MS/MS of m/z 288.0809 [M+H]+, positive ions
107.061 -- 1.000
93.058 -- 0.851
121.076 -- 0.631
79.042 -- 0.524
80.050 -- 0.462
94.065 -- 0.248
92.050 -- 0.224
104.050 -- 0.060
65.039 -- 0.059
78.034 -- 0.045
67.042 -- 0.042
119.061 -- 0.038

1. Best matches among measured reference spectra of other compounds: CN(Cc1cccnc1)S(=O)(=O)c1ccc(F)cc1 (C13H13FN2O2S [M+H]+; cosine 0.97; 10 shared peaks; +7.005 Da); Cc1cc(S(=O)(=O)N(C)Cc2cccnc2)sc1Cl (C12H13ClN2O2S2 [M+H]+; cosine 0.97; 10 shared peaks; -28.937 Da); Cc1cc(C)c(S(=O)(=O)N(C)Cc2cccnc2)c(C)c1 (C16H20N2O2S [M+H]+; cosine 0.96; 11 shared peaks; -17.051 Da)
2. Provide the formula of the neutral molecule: C14H13N3O2S
3. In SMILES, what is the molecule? CN(Cc1cccnc1)S(=O)(=O)c1ccccc1C#N
4. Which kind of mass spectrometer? Bruker timsTOF Pro 2
5. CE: 60 eV
6. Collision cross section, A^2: 159.1
